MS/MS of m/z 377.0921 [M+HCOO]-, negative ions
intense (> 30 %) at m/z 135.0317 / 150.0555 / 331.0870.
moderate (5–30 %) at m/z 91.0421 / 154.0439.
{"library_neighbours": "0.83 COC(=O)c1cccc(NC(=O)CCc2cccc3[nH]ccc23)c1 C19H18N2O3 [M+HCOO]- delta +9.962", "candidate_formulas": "C18H12F4N2 (+0.7 ppm), C15H16N4O3S (-1.2 ppm), C14H20O7S (+2.8 ppm); 37 CHNOPSFCl formulas within 5 ppm", "formula": "C15H16N4O3S", "fragments": "331.0870 C15H15N4O3S-; 154.0439 C6H8N3S-; 150.0555 C8H8NO2-; 135.0317 C5H3N4O-; 91.0421 C6H5N-", "rdbe": "10", "smiles": "COC(=O)c1ccc(NC(=O)Nc2c3c(nn2C)CSC3)cc1", "name": "methyl 4-{[(2-methyl-2,6-dihydro-4H-thieno[3,4-c]pyrazol-3-yl)carbamoyl]amino}benzoate", "instrument": "Orbitrap ID-X", "collision_energy": "merged NCE 15/20/60"}
